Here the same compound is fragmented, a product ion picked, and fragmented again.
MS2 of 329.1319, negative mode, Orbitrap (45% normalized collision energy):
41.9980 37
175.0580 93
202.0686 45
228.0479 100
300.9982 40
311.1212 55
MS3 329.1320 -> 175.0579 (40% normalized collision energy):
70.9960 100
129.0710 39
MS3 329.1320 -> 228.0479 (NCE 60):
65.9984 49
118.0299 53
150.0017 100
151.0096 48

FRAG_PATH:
C18H21N2O2S- -(C5H11NO)-> C13H10NOS-
How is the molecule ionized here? [M-H]-
Formula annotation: C18H22N2O2S
Proposed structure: Cc1c(Cc2ccccc2)sc(NC(=O)C(C)(C)C)c1C(N)=O
